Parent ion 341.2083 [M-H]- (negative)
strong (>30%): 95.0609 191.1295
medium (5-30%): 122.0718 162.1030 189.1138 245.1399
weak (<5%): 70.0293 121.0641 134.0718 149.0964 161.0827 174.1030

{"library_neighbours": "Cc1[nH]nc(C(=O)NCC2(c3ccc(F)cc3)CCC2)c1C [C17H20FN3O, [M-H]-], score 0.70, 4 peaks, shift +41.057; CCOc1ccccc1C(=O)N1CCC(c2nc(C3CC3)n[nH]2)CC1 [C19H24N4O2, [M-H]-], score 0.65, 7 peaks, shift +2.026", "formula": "C18H26N6O", "fragments": "245.1399 C13H17N4O-, 191.1295 C10H15N4-, 189.1138 C10H13N4-, 162.1030 C9H12N3-, 122.0718 C6H8N3-, 121.0641 C6H7N3-, 95.0609 C5H7N2-", "groups": "amide, piperidine, pyrazole", "smiles": "c1(C2CC2)nc(C2CCCN(C(=O)CCn3nc(C)cc3C)C2)n[nH]1", "name": "1-[3-(5-CYCLOPROPYL-4H-1,2,4-TRIAZOL-3-YL)PIPERIDIN-1-YL]-3-(3,5-DIMETHYL-1H-PYRAZOL-1-YL)PROPAN-1-ONE", "instrument": "Orbitrap ID-X", "collision_energy": "NCE 60%"}
